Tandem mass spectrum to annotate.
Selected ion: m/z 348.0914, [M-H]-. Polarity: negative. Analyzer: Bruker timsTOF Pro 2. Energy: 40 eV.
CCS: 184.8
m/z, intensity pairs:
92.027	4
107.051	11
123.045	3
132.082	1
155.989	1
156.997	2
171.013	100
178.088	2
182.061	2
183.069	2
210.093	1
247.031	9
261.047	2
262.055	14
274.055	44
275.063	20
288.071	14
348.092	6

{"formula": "C17H19NO5S", "smiles": "COc1cccc(S(=O)(=O)Nc2ccc(CC(C)C(=O)O)cc2)c1"}
